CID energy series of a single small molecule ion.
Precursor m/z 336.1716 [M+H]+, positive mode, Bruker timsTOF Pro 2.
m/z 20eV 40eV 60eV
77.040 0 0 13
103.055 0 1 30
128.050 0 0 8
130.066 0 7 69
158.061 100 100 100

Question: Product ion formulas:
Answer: 158.061 C10H8NO+, 130.066 C9H8N+, 103.055 C8H7+, 77.040 C6H5+
Question: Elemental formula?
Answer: C20H21N3O2
Question: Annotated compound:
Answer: 2-[4-(1-methyl-1H-indole-3-carbonyl)piperazin-1-yl]phenol
Question: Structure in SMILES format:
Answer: c1(O)ccccc1N1CCN(C(=O)c2cn(C)c3ccccc23)CC1
